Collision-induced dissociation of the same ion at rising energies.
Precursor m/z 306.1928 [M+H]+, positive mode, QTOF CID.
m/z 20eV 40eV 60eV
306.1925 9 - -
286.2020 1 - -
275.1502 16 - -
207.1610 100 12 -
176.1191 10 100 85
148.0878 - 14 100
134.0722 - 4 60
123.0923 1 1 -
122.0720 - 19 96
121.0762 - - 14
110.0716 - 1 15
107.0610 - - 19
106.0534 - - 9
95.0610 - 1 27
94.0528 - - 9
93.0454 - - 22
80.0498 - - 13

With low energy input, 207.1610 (C11H19N4+) is the prominent product ion; with high energy input, 148.0878 (C8H10N3+) is.
Question: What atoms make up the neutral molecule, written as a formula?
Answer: C15H23N5O2
Question: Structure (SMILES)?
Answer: CNC(=O)CC(=O)N(C)C1CCCN(c2ccc(C)nn2)C1
Question: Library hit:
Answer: N,N'-dimethyl-N'-[1-(6-methylpyridazin-3-yl)piperidin-3-yl]propanediamide
